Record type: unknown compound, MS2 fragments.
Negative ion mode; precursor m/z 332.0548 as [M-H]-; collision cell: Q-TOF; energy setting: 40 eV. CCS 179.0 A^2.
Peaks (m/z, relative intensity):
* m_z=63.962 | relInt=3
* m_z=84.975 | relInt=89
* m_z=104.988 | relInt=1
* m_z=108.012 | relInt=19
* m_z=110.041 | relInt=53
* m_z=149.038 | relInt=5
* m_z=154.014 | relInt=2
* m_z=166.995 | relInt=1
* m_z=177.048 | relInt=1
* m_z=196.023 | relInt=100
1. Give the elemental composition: C12H16FN3O3S2
2. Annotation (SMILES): CN(C)S(=O)(=O)N1CSCC1C(=O)Nc1ccc(F)cc1
